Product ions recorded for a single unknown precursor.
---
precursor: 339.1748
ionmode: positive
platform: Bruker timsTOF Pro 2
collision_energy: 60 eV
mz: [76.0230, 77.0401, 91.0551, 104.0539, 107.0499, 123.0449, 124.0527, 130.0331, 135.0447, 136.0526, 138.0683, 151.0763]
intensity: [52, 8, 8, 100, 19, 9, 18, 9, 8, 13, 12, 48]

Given [M+H]+, one obtains M = 339.1748 - 1.0073 = 338.1675 Da.
Mass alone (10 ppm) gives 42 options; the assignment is C17H26N2O3S, error +3.3 ppm, RDBE 6.
The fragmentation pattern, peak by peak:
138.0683 C8H10O2+, loss of C9H17N2OS
136.0526 C8H8O2+, loss of C9H19N2OS
124.0527 C7H8O2+, loss of C10H19N2OS
123.0449 C7H7O2+, loss of C10H20N2OS
107.0499 C7H7O+, loss of C10H20N2O2S
104.0539 C4H10NS+, loss of C13H17NO3
76.0230 C2H6NS+, loss of C15H21NO3
Verdict: COc1ccc(C(C)(C)CNC(=O)N2CCSCC2)cc1OC (formula C17H26N2O3S).
Alternative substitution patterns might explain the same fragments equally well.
